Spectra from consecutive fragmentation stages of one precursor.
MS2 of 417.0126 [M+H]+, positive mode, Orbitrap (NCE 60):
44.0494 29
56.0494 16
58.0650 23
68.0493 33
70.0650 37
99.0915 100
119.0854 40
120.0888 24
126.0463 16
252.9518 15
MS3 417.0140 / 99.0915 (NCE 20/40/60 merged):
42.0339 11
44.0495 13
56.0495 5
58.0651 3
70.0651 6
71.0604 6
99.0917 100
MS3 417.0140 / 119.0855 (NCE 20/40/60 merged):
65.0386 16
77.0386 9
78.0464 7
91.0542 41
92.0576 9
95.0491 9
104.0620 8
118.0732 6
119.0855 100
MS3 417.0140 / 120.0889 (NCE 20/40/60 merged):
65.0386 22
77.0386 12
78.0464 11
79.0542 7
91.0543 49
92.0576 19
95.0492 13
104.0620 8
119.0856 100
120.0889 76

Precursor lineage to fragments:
C15H18IN2O2S+, minus C10H7IO2S gives C5H11N2+
Formula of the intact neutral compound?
C15H17IN2O2S
Which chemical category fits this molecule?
Naphthalenes / Naphthalene sulfonic acids and derivatives
Inferred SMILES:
O=S(=O)(c1cccc2c(I)cccc12)N1CCCNCC1
Structure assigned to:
ML-7
